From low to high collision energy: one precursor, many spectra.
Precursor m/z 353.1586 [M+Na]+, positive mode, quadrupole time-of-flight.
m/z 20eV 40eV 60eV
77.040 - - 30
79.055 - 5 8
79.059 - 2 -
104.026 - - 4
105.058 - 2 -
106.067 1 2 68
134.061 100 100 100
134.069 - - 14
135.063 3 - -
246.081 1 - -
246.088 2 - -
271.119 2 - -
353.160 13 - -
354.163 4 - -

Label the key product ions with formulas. 134.069 C5H9N3Na+; 134.061 C8H8NO+; 106.067 C7H8N+; 77.040 C6H5+
Formula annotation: C17H22N4O3
Molecular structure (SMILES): Cn1cnnc1C1CC(O)C(CNC(=O)COc2ccccc2)C1
